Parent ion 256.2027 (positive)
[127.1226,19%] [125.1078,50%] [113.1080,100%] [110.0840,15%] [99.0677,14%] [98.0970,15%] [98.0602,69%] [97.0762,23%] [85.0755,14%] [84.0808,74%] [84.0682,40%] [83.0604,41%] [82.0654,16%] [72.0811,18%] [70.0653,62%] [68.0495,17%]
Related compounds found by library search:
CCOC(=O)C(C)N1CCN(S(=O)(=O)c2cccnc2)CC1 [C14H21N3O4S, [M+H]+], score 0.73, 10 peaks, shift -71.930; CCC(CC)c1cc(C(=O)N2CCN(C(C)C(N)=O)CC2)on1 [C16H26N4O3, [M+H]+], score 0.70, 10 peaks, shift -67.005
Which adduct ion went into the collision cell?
[M+H]+
Which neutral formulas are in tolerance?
C13H25N3O2 (+2.9 ppm)
Formula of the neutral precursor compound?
C13H25N3O2
Product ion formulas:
113.1080 C6H13N2+; 98.0602 C5H8NO+; 84.0808 C5H10N+
Anyone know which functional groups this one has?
lactam; alcohol; tertiary amine; piperazine
Which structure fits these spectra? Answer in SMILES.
CCC(CO)N1CCN(C2CCN(C)C2=O)CC1
Which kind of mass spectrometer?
Bruker timsTOF Pro 2
Energy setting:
60 eV
CCS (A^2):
155.8
